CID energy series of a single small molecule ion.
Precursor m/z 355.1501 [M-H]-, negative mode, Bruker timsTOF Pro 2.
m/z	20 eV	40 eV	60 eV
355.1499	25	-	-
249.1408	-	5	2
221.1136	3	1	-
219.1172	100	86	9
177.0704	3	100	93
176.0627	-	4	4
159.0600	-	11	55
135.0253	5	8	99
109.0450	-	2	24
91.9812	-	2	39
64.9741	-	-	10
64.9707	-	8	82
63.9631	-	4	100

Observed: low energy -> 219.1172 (C9H19N2O2S-) base peak; high energy -> 63.9631 (O2S-) base peak.
1. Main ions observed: 219.1172 C9H19N2O2S-; 177.0704 C6H13N2O2S-; 159.0600 C6H11N2OS-; 135.0253 C8H4FO-; 109.0450 C7H6F-; 91.9812 CH2NO2S-; 64.9707 HO2S-; 63.9631 O2S-
2. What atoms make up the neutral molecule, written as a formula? C17H25FN2O3S
3. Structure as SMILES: CC(C)S(=O)(=O)NCC1CCCN(C(=O)Cc2cccc(F)c2)C1
